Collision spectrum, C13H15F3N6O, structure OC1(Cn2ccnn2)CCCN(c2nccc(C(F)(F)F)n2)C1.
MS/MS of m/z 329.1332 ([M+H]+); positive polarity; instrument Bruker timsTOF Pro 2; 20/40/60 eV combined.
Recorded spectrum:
144.0378:6 147.0173:7[C5H2F3N2+] 164.0438:6[C5H5F3N3+] 176.0440:17[C6H5F3N3+] 190.0596:7[C7H7F3N3+] 202.0598:12[C8H7F3N3+] 214.0599:8[C9H7F3N3+] 226.0595:6[C10H7F3N3+] 230.0908:20[C10H11F3N3+] 242.0911:100[C11H11F3N3+] 260.1017:7[C11H13F3N3O+] 329.1337:41[C13H16F3N6O+]
Ion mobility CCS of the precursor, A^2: 165.9
